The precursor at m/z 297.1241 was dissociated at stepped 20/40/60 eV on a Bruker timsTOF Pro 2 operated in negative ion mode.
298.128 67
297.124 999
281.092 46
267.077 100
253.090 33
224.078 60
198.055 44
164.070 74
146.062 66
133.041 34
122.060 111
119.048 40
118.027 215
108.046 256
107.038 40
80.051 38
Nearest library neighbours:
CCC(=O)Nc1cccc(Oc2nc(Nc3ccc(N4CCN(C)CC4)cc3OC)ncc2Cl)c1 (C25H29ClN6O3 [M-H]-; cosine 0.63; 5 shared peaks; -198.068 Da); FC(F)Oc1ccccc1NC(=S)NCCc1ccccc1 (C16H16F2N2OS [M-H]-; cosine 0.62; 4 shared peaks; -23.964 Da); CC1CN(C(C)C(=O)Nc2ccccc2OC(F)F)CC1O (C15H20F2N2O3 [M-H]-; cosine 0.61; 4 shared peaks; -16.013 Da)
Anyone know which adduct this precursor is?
[M-H]-
Enter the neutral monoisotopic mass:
298.1317
Deduce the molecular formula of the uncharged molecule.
C17H18N2O3
Substructure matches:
amide, methoxy, benzene ring, pyridine
In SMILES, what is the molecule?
COc1ccc(C2(NC(=O)c3cc(C)nc(O)c3)CC2)cc1
